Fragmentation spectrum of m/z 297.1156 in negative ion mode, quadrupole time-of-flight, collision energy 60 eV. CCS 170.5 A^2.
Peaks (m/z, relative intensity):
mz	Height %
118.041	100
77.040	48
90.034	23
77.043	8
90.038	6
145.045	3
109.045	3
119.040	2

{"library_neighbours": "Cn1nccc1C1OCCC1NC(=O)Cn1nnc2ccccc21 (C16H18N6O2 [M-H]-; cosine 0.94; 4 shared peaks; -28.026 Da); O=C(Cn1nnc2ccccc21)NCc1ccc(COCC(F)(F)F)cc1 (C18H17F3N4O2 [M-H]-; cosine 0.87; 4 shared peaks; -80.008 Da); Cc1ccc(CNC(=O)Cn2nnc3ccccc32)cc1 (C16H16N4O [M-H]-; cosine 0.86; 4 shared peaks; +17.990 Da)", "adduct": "[M-H]-", "neutral_mass": "298.1230", "candidate_formulas": "C16H15FN4O (-0.4 ppm), C15H22O4S (-3.4 ppm), C8H22N6O2S2 (-5.7 ppm), C11H21F2N2O3P (-9.8 ppm); 32 CHNOPSFCl formulas within 10 ppm", "formula": "C16H15FN4O", "precursor_ion": "C16H14FN4O-", "smiles": "n1nc2ccccc2n1CC(=O)NCCc1cccc(F)c1"}
